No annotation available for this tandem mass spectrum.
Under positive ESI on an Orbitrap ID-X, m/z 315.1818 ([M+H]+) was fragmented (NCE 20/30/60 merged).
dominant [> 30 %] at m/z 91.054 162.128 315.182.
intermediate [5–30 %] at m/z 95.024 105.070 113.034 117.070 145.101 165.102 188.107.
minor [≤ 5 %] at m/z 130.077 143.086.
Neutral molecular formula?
C17H22N4O2
Substructures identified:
methoxy, urea, benzene ring, pyrrolidine, pyrazole
Best-matching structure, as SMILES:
COc1nn(C)cc1NC(=O)N1CCC(Cc2ccccc2)C1
